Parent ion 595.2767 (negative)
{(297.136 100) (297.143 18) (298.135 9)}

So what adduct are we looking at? [2M-H]-. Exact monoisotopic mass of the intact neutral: 298.1430. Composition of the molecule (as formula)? C16H18N4O2. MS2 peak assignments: 297.136 C16H17N4O2-. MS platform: Bruker timsTOF Pro 2. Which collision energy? 20 eV. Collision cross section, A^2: 236.3.
